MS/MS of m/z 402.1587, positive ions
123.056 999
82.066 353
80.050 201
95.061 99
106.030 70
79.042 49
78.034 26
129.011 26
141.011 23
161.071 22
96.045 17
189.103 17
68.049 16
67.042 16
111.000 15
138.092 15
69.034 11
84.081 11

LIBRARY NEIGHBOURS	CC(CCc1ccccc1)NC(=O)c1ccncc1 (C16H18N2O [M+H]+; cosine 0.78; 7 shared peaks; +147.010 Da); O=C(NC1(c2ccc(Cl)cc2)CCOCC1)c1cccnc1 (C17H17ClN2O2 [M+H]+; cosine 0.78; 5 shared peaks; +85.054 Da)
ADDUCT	[M+H]+
FORMULA	C21H24ClN3O3
PRECURSOR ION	C21H25ClN3O3+
RDBE	11
SMILES	CC(C)(Oc1ccc(Cl)cc1)C(=O)N1CCC(NC(=O)c2ccncc2)CC1
INSTRUMENT	Bruker timsTOF Pro 2
COLLISION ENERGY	60 eV
CCS	197.3
